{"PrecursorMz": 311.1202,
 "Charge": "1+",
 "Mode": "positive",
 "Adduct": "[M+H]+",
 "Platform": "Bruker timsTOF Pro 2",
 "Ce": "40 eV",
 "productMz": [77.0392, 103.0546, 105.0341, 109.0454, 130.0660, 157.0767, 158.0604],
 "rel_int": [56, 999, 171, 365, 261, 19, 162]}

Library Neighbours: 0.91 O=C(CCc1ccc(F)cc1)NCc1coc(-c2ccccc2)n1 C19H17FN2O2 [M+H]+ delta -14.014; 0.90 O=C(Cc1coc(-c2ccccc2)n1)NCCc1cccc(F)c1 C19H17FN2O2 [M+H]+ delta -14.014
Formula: C18H15FN2O2
Fragments: 158.0604 C10H8NO+, 109.0454 C7H6F+, 103.0546 C8H7+
Rdbe: 12
Smiles: O=C(Cc1ccccc1F)NCc1coc(-c2ccccc2)n1
Name: 2-(2-fluorophenyl)-N-[(2-phenyl-1,3-oxazol-4-yl)methyl]acetamide
